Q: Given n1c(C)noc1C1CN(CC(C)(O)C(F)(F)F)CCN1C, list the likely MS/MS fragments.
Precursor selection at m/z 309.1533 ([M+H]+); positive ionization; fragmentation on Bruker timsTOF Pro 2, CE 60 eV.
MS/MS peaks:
70.0653/35, 79.0353/42, 83.0605/27, 97.0763/38, 98.0842/100, 107.0306/10, 127.0371/17, 182.0790/69
